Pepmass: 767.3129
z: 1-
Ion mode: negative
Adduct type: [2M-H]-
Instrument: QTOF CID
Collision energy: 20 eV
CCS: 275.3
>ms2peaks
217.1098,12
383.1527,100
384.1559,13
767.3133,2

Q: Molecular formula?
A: C20H21FN4O3
Q: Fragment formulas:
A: 383.1527 C20H20FN4O3-, 217.1098 C11H13N4O-
Q: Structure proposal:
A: Cc1nc2c(cnn2C(C)C)cc1C(=O)NCC(C(=O)O)c1ccc(F)cc1
Q: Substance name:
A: 2-(4-fluorophenyl)-3-{[6-methyl-1-(propan-2-yl)-1H-pyrazolo[3,4-b]pyridin-5-yl]formamido}propanoic acid
